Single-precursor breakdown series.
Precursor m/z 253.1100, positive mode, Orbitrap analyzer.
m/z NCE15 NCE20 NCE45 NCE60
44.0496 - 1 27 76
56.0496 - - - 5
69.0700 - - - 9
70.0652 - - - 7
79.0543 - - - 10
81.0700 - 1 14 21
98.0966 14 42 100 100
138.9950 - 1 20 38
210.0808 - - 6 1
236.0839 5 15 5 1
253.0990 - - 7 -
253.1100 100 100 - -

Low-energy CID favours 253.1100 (C13H18ClN2O+), whereas high-energy CID favours 98.0966 (C6H12N+).
Q: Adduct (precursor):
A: [M+H]+
Q: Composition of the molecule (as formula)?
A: C13H17ClN2O
Q: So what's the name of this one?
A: N-(Azepan-4-yl)-3-chlorobenzamide
Q: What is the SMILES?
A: O=C(NC1CCCNCC1)c1cccc(Cl)c1
